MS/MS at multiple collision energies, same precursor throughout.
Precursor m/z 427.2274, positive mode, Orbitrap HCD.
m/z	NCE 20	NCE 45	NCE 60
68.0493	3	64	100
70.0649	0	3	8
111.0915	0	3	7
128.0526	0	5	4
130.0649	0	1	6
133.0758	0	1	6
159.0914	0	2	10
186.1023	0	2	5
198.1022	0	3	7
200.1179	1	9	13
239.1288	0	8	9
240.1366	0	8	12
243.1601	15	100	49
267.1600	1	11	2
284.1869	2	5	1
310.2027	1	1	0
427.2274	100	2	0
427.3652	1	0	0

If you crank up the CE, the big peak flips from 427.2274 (C22H31N6OS+) to 68.0493 (C4H6N+).
adduct: [M+H]+
fragments: 267.1600 C16H19N4+; 243.1601 C14H19N4+; 200.1179 C12H14N3+; 159.0914 C10H11N2+; 68.0493 C4H6N+
formula: C22H30N6OS
class: Amino acids, peptides, and analogues
smiles: Cc1cc(N2CCN(C3CNC(C(=O)N4CCSC4)C3)CC2)n(-c2ccccc2)n1
name: Teneligliptin
